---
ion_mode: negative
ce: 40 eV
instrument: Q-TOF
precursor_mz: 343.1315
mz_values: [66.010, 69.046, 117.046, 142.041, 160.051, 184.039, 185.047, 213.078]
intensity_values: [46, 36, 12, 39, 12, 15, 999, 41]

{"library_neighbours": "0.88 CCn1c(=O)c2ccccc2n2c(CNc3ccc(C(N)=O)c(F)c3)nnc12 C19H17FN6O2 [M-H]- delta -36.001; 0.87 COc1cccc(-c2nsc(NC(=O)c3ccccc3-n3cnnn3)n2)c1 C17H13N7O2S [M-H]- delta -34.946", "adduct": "[M-H]-", "candidate_formulas": "C19H16N6O (+0.6 ppm), C13H26FO7P (-3.6 ppm), C23H20O3 (-7.2 ppm), C9H19F3N8OS (+9.6 ppm); 69 CHNOPSFCl formulas within 10 ppm", "formula": "C19H16N6O", "fragments": "213.078 C11H9N4O-; 185.047 C9H5N4O-", "smiles": "n1nc2n(CC)c(=O)c3ccccc3n2c1CNc1ccc(C#N)cc1"}
